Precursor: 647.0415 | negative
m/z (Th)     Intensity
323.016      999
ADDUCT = [2M-H]-
NEUTRAL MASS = 324.0238
FORMULA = C13H12N2O4S2
INSTRUMENT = Bruker timsTOF Pro 2
COLLISION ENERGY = 20 eV
CCS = 230.6
